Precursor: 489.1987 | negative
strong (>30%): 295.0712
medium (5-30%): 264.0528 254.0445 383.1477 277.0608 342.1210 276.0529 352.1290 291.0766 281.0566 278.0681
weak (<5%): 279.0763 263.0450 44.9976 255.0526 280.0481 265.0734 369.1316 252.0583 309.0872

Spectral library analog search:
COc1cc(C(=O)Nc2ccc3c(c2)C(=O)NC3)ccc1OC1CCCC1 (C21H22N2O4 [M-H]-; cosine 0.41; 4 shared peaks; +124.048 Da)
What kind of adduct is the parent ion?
[M+HCOO]-
Chemical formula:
C22H28N4O6
Which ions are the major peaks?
352.1290 C19H18N3O4-, 295.0712 C16H11N2O4-, 291.0766 C17H11N2O3-, 281.0566 C15H9N2O4-, 277.0608 C16H9N2O3-
What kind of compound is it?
Benzenoids > Anthracenes > Anthraquinones
Best-matching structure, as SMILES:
O=C1c2c(O)ccc(O)c2C(=O)c2c(NCCNCCO)ccc(NCCNCCO)c21
Record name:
mitoxantrone
MS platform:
Orbitrap ID-X
Collision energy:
60% (normalized)
